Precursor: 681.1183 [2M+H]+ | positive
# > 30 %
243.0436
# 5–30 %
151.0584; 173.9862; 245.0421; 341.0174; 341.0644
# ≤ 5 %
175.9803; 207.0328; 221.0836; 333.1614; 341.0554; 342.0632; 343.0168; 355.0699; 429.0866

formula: C14H16N2O4S2
precursor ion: C28H33N4O8S4+
smiles: Cc1ccc(C2CCCN2C(=O)c2coc(S(N)(=O)=O)c2)s1
instrument: Bruker timsTOF Pro 2
collision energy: 40 eV
ccs: 241.3
